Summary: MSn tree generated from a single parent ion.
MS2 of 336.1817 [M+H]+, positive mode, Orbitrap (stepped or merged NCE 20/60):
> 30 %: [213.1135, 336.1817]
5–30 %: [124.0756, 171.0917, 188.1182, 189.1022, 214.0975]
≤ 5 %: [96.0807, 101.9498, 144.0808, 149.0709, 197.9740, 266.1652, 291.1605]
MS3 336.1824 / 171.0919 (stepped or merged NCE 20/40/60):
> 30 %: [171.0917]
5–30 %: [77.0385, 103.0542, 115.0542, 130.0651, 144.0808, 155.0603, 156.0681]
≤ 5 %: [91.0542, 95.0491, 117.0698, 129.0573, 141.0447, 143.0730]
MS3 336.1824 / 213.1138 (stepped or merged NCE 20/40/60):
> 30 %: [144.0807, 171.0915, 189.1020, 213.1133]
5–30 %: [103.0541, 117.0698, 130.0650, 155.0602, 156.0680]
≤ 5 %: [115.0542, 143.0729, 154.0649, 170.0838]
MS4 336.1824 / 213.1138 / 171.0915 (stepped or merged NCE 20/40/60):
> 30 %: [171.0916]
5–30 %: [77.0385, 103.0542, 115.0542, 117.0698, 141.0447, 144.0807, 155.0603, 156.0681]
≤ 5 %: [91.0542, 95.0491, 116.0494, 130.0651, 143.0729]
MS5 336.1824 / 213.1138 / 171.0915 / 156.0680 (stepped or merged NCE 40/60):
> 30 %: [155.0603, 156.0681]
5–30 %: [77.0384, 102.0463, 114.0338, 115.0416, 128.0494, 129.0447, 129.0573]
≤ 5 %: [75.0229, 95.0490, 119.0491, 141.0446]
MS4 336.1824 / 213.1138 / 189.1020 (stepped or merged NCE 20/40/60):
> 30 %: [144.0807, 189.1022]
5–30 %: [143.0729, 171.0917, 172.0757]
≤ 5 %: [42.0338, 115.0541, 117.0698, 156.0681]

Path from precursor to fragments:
C19H22N5O+, minus C8H11N3O gives C11H11N2+
Assigned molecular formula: C19H21N5O
How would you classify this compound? Organoheterocyclic compounds > Diazanaphthalenes > Benzodiazines
Structure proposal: Cc1cc(C)c2nc(Nc3nc(=O)c4c([nH]3)CCCC4)nc(C)c2c1
